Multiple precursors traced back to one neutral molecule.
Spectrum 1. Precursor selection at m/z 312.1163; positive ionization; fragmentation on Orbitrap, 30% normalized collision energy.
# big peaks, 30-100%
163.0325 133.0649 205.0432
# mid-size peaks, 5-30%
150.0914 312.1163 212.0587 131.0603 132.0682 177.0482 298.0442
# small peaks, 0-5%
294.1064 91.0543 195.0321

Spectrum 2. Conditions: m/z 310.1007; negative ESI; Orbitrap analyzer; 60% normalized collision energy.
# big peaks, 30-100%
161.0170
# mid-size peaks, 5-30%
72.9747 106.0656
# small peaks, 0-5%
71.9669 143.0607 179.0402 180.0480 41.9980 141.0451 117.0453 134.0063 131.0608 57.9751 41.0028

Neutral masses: 311.1090 from 312.1163 as [M+H]+, 311.1080 from 310.1007 as [M-H]-.
{"formula": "C17H17N3OS", "fragments": "from the [M-H]- precursor, 161.0170 C8H5N2S-, 106.0656 C7H8N-, 72.9747 C2HOS-, 71.9669 C2OS-", "smiles": "Cc1ccc(NC(=O)CSCc2nc3ccccc3[nH]2)cc1"}
